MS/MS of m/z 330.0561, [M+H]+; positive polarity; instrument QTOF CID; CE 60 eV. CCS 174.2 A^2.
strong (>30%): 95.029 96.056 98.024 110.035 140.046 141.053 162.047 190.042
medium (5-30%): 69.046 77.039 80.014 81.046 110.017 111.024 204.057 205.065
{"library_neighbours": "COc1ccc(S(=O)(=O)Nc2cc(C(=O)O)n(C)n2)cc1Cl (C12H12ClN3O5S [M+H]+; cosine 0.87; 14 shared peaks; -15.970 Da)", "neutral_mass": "329.0482", "formula": "C12H12FN3O5S", "smiles": "COc1ccc(S(=O)(=O)Nc2cc(C(=O)O)n(C)n2)cc1F"}
